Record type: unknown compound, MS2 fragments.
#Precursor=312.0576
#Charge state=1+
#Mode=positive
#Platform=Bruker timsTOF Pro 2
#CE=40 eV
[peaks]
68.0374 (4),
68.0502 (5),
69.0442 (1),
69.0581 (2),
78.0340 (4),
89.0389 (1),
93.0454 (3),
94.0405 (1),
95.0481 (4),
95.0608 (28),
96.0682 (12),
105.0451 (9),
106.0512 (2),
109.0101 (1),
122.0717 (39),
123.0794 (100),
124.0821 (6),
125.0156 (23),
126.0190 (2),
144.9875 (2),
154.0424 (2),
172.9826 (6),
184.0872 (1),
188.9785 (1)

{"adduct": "[M+H]+", "formula": "C13H14ClN3O2S", "smiles": "n1[nH]cc2c1CCCN2S(=O)(=O)c1cccc(C)c1Cl"}
